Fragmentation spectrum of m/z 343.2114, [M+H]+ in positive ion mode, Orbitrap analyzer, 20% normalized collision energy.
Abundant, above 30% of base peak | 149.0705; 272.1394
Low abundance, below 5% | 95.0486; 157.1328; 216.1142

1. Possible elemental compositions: C12H31FN6S2 (+1.6 ppm), C15H22N10 (+3.6 ppm), C19H31FO2S (+3.6 ppm), C19H26N4O2 (-4.2 ppm); 19 CHNOPSFCl formulas within 5 ppm
2. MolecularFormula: C19H26N4O2
3. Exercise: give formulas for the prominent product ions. 272.1394 C15H18N3O2+, 149.0705 C8H9N2O+
4. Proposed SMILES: Cc1ccc(C(CNC(=O)c2cnn(C)c2C2CC2)N2CCCC2)o1
